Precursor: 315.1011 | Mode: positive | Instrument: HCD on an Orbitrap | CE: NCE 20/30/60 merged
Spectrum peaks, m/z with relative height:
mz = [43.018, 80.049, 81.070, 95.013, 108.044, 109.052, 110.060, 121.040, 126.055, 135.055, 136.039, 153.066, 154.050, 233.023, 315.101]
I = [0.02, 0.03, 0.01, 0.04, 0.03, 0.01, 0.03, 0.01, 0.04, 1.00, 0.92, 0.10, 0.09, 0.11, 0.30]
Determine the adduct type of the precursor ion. [M+H]+
Candidate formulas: C8H17Cl2FN8 (+0.3 ppm), C12H24FO2PS2 (-0.4 ppm), C13H18N2O5S (+0.6 ppm), C14H11FN6O2 (+3.4 ppm); 31 CHNOPSFCl formulas within 5 ppm
Molecular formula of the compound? C13H18N2O5S
Formula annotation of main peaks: 153.066 C7H9N2O2+, 136.039 C7H6NO2+, 135.055 C7H7N2O+, 108.044 C6H6NO+
Structure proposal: Cn1cc(C(=O)NS(=O)(=O)CC2CCCCO2)ccc1=O
